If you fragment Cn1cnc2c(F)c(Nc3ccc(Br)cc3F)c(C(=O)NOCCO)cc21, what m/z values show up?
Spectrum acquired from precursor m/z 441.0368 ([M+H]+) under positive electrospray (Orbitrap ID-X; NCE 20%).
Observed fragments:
mz,intensity,formula
165.0697,13,
180.0569,4,C8H7FN3O+
285.0708,100,
312.0009,2,
363.9888,10,C15H9BrF2N3O+
379.0000,30,C15H10BrF2N4O+
380.0078,4,
441.0368,73,C17H16BrF2N4O3+
